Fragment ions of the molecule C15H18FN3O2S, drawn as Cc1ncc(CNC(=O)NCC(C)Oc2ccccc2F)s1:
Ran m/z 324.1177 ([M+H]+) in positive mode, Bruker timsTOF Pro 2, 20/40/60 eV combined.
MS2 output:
324.1186 100 C15H19FN3O2S+
212.0860 10
170.0980 15 C9H13FNO+
155.0278 87 C6H7N2OS+
130.0201 3
127.0330 41 C5H7N2S+
113.0295 23 C5H7NS+
112.0222 32
101.0716 7 C4H9N2O+
100.0222 21
99.0145 2
97.0403 5
88.0223 6
86.0066 7
70.9957 4
